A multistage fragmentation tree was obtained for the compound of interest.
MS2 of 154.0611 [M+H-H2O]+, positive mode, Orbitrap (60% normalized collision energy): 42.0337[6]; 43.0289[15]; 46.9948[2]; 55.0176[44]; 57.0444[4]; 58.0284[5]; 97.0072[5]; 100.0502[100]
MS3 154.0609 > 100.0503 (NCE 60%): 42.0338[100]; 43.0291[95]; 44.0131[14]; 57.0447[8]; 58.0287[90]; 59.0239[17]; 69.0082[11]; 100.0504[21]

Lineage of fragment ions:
C6H8N3O2+ -(C3H2O)-> C3H6N3O+
Write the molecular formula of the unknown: C6H9N3O3
Identify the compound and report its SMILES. Cn1cnn(CCC(=O)O)c1=O
